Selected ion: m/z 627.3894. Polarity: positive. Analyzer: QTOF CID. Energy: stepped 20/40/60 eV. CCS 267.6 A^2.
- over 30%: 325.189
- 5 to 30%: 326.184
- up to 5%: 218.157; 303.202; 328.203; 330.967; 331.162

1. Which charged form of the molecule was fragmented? [2M+Na]+
2. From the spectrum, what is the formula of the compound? C18H26N2O2
3. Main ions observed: 325.189 C18H26N2NaO2+
4. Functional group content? amide; secondary amine; benzene ring; piperidine; pyrrolidine
5. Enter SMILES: Cc1ccc(OC2CCN(C(=O)C3CCNC3)CC2)cc1C
